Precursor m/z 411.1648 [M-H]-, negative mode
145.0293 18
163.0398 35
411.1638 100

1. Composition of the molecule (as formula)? C20H28O9
2. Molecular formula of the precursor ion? C20H27O9-
3. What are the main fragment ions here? 163.0398 C9H7O3-; 145.0293 C9H5O2-
4. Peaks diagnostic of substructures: 163.0398 = coumarate
5. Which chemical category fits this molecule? Fatty Acyls / Fatty acyl glycosides
6. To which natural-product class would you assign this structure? Shikimates and Phenylpropanoids; Phenylpropanoids (C6-C3)
7. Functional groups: ester; phenol; alcohol; glycoside; benzene ring
8. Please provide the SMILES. CC(CC(C)OC1OC(CO)C(O)C(O)C1O)OC(=O)C=Cc1ccc(O)cc1
9. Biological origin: Vaccinium myrtillus
10. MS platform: Orbitrap ID-X
11. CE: NCE 20
